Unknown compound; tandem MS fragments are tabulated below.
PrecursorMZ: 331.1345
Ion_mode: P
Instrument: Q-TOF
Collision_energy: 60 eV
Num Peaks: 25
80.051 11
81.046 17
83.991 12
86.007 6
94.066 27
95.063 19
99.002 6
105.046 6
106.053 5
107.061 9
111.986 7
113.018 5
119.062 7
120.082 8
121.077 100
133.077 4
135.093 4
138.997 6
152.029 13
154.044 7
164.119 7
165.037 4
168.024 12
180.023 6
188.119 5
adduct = [M+H]+
neutral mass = 330.1263
precursor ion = C15H19N6OS+
fragments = 168.024 C6H6N3OS+; 152.029 C6H6N3S+; 121.077 C7H9N2+; 94.066 C6H8N+; 81.046 C4H5N2+
formula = C15H18N6OS
rdbe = 10
groups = tertiary amine, piperidine, pyrazole, pyrimidine
smiles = Cc1nn2c(=O)cc(CN3CCC(c4ccn[nH]4)CC3)nc2s1
